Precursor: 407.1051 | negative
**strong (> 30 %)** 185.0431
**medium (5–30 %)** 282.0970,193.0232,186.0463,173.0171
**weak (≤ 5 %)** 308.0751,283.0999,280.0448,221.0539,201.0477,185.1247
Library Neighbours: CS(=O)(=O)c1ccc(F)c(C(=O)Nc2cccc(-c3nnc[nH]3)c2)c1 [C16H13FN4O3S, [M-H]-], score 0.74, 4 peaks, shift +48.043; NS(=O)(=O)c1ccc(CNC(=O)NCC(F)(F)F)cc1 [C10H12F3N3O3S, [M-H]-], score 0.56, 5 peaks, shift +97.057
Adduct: [M-H]-
Neutral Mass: 408.1119
Candidate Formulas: C20H19F3N2O2S (+1.1 ppm), C20H25ClN2OS2 (+6.6 ppm), C19H27ClF2OS2 (-8.9 ppm); 208 CHNOPSFCl formulas within 10 ppm
Formula: C20H19F3N2O2S
Groups: amide, benzene ring, pyrrolidine, thiophene, trifluoromethyl
Smiles: C1Cc2ccccc2-c2sc(C(=O)N3CCCC3C(=O)NCC(F)(F)F)cc21
Instrument: Bruker timsTOF Pro 2
Collision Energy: 40 eV
Ccs: 194.1
